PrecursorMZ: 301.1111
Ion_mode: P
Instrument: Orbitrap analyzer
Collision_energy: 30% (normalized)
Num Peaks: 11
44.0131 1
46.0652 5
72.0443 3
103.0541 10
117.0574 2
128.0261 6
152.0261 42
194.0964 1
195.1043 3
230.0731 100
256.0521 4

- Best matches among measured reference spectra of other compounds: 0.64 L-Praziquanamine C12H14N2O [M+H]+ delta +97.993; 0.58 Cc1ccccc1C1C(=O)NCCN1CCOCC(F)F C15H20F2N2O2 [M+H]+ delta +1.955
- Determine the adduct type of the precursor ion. [M+H]+
- Formulas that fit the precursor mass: C14H20O5S (+2.3 ppm), C17H17ClN2O (+2.9 ppm), C16H22Cl2O (-3.2 ppm); 19 CHNOPSFCl formulas within 5 ppm
- Molecular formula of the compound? C17H17ClN2O
- Key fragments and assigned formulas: 230.0731 C14H13ClN+; 152.0261 C8H7ClN+; 103.0541 C8H7+
- Structure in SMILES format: CCN=C1Nc2ccc(Cl)cc2C(C)(c2ccccc2)O1
